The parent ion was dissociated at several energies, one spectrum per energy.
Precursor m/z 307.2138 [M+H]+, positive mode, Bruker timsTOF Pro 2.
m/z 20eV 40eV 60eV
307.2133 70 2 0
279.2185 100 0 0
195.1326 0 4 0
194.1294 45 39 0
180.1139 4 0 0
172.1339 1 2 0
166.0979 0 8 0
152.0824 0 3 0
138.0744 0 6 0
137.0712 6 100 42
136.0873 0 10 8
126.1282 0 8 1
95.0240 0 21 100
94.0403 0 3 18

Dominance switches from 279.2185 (C15H27N4O+) to 95.0240 (C4H3N2O+) across the collision energy range.
Q: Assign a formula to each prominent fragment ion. 279.2185 C15H27N4O+; 194.1294 C10H16N3O+; 137.0712 C7H9N2O+; 136.0873 C7H10N3+; 95.0240 C4H3N2O+; 94.0403 C4H4N3+. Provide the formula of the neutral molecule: C16H26N4O2. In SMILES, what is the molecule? C(C)(C)n1ccc(C(=O)N2CCCNC(=O)C2CC(C)C)n1.
